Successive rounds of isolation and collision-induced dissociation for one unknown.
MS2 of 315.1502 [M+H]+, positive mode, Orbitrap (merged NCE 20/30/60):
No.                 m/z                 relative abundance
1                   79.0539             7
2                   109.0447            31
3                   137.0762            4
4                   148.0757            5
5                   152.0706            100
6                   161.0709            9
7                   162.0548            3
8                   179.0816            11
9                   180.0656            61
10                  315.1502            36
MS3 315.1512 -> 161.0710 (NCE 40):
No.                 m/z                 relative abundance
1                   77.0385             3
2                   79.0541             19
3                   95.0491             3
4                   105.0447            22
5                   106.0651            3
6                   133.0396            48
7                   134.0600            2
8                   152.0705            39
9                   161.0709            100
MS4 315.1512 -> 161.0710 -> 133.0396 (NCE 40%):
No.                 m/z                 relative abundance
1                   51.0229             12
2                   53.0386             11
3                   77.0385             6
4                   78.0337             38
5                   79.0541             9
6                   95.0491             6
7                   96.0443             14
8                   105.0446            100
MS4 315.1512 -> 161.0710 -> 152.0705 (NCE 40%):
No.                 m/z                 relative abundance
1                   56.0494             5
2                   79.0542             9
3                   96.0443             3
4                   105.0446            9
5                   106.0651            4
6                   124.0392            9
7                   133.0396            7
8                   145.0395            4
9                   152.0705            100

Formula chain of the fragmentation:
C18H20FN2O2+ -(C9H11FO)-> C9H9N2O+ -(C2H4)-> C7H5N2O+
{"formula": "C18H19FN2O2", "smiles": "c1cccc(CC(C)NC(=O)c2cc3c(cn2)OCCC3)c1F"}
